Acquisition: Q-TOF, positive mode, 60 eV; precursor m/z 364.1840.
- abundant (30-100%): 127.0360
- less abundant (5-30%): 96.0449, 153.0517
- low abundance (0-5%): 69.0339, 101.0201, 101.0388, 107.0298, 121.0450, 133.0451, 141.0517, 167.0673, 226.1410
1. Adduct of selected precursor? [M+H]+
2. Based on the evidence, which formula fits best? C19H23F2N3O2
3. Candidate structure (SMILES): Cc1ocnc1CNC(=O)N1CCC(CCc2ccc(F)cc2F)CC1
